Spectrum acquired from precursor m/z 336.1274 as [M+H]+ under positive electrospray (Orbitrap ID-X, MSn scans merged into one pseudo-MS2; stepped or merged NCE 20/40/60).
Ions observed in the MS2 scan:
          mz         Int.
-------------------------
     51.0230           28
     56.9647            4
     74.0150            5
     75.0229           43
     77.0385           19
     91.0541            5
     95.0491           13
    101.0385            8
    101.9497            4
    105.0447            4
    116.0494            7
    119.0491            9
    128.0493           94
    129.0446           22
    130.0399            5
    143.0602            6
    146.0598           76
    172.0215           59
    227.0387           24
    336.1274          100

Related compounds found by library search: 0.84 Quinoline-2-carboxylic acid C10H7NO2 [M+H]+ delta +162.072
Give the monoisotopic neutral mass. 335.1205
Formula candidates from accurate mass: C9H21Cl2F2N7 (-0.7 ppm), C18H17N5S (-1.0 ppm), C12H16F3N5O3 (-1.2 ppm), C19H23Cl2N (-1.9 ppm); 27 CHNOPSFCl formulas within 5 ppm
Neutral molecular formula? C18H17N5S
Structural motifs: benzene ring; pyridine
Assigned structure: c1ccc2nc(-c3nn4c(C5CCCCC5)nnc4s3)ccc2c1
